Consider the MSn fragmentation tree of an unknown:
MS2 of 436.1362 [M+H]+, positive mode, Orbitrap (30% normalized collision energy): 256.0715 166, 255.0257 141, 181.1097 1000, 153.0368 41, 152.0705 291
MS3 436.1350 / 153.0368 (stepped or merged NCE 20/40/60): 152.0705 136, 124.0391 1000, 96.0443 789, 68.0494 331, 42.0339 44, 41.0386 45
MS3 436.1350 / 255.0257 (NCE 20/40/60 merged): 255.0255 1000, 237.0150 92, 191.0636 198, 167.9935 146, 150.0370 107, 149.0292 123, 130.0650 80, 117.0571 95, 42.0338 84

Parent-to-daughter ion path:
C20H26N3O4S2+, minus C10H15NO2 gives C10H11N2O2S2+
formula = C20H25N3O4S2
smiles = CCOc1ccc(OCC)c(NS(=O)(=O)c2c(C)sc(C)c2-c2cc(C)[nH]n2)c1
